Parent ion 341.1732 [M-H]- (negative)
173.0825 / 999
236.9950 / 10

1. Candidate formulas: C17H22N6O2 (+0.2 ppm), C14H31O7P (-0.8 ppm), C14H26ClF3N4 (+2.0 ppm), C12H23ClN10 (+2.7 ppm), C14H28F2N2O3S (+4.7 ppm); 22 CHNOPSFCl formulas within 5 ppm
2. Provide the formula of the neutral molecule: C17H22N6O2
3. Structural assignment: Cc1nc(-c2cccc(NC(=O)NC(C)CN3CCCC3=O)c2)n[nH]1
4. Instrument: Orbitrap ID-X
5. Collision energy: NCE 30%
